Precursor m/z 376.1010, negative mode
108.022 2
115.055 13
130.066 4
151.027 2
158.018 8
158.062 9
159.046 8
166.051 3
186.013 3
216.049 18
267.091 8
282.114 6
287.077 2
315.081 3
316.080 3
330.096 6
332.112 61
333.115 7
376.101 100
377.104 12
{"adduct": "[M-H]-", "candidate_formulas": "C19H17F2NO5 (+2.1 ppm), C19H18ClF2N3O (-6.3 ppm), C14H20FN3O6S (+6.9 ppm); 122 CHNOPSFCl formulas within 10 ppm", "formula": "C19H17F2NO5", "fragments": "332.112 C18H16F2NO3-, 216.049 C9H8F2NO3-, 115.055 C9H7-", "smiles": "COc1ccc(C(=O)NC2(C(=O)O)Cc3ccccc3C2)cc1OC(F)F", "name": "2-[3-(difluoromethoxy)-4-methoxybenzamido]-2,3-dihydro-1H-indene-2-carboxylic acid", "instrument": "Bruker timsTOF Pro 2", "collision_energy": "20/40/60 eV combined", "ccs": "194.2"}
